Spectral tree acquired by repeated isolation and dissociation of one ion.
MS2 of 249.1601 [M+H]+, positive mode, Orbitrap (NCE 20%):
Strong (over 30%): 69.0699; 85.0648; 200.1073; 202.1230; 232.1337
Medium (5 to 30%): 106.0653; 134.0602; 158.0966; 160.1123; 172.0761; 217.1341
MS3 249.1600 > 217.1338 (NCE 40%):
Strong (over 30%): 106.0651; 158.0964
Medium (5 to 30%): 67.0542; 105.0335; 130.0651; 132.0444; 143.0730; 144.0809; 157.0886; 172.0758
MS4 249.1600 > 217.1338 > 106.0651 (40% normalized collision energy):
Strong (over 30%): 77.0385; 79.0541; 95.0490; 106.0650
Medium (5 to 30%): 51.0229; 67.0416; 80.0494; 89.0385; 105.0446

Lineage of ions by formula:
C14H21N2O2+ -(CH4O)-> C13H17N2O+ -(C6H9NO)-> C7H8N+
1. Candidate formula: C14H20N2O2
2. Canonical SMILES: COC1(CC(=O)Nc2cccc(CN)c2)CCC1
